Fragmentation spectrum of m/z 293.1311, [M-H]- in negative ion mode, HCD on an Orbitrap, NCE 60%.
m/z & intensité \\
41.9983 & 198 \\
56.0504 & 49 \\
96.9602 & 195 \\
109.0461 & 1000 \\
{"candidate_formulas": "C15H19FN2O3 (+1.4 ppm), C13H21F3N2S (+2.1 ppm), C11H18N8S (+2.9 ppm); 13 CHNOPSFCl formulas within 5 ppm", "formula": "C15H19FN2O3", "fragments": "109.0461 C7H6F-, 56.0504 C3H6N-, 41.9983 CNO-", "smiles": "Cc1cc(C(=O)N2CCCN(CC(=O)O)CC2)ccc1F", "name": "2-[4-(4-fluoro-3-methylbenzoyl)-1,4-diazepan-1-yl]acetic acid"}
